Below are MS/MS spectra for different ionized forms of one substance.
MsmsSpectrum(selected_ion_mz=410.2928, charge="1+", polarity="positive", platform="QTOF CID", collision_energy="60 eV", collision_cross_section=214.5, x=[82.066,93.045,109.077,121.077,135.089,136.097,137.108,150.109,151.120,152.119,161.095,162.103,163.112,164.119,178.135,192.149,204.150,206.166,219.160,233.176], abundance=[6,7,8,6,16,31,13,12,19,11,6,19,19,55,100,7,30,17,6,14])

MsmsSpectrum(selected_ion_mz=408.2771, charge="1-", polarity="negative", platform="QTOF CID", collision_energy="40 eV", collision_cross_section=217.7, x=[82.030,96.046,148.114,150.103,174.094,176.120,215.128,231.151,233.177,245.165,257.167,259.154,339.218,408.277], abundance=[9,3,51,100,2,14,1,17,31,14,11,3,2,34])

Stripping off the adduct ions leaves 409.2855 from 410.2928 as [M+H]+, 409.2844 from 408.2771 as [M-H]-.
Anyone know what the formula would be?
C24H35N5O
Assign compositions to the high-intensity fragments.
from the [M+H]+ precursor, 206.166 C12H20N3+, 204.150 C12H18N3+, 178.135 C10H16N3+, 164.119 C9H14N3+, 162.103 C9H12N3+
Structure, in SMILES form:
c1(N2CCN(CC(=O)Nc3c(C)cccc3C(C)C)CC2)cc(C)nc(C(C)C)n1
